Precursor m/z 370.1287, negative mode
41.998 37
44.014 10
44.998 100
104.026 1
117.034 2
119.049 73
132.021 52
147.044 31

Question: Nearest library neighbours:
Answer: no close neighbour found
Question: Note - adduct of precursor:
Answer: [M+HCOO]-
Question: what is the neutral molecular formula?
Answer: C19H19NO4
Question: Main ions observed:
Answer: 147.044 C9H7O2-, 132.021 C8H4O2-, 119.049 C8H7O-, 44.014 CH2NO-, 41.998 CNO-
Question: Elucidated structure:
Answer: c1(OC)cccc2cc(C(=O)NCCC(O)c3ccccc3)oc12
Question: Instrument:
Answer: Orbitrap ID-X
Question: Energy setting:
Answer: NCE 60
